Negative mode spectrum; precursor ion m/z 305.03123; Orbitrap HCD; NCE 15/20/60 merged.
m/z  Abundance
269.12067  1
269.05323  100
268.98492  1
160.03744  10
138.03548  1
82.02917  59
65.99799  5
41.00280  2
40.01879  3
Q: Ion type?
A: [M+Cl]-
Q: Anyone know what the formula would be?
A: C12H9F3N2O2
Q: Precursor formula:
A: C12H9ClF3N2O2-
Q: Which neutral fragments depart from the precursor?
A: ClH (hydrogen chloride) to 269.05323
Q: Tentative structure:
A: Cc1oncc1C(=O)Nc1ccc(C(F)(F)F)cc1
Q: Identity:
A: leflunomide
